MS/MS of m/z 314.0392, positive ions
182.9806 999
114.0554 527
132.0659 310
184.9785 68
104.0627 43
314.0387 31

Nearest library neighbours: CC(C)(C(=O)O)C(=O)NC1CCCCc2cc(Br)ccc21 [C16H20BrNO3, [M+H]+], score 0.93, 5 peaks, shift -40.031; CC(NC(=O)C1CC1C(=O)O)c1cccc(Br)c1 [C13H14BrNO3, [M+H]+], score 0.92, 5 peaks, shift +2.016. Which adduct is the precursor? [M+H]+. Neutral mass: 313.0314. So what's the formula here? C13H16BrNO3. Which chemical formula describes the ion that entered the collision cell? C13H17BrNO3+. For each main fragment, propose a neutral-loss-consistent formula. 182.9806 C8H8Br+; 132.0659 C5H10NO3+; 114.0554 C5H8NO2+; 104.0627 C8H8+. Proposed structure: CC(C(=O)O)C(=O)N(C)C(C)c1ccccc1Br. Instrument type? Bruker timsTOF Pro 2. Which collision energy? 20 eV.
